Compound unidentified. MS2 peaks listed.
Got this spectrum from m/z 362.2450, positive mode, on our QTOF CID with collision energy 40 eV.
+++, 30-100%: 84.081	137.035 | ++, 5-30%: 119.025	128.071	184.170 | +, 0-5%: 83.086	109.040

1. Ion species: [M+H]+
2. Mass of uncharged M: 361.2365
3. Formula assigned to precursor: C20H32N3O3+
4. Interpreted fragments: 137.035 C6H5N2O2+; 128.071 C6H10NO2+; 84.081 C5H10N+
5. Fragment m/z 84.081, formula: C5H10N+
6. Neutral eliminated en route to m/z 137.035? C14H27NO
7. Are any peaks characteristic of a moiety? 84.081 = tetrahydropyridinium (piperidine type)
8. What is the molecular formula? C20H31N3O3
9. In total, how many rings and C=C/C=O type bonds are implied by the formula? 7
10. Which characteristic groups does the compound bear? urea, pyridine, piperidine
11. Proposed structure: CC(C)Oc1ncccc1NC(=O)N1CCC(OCC2CCCC2)CC1
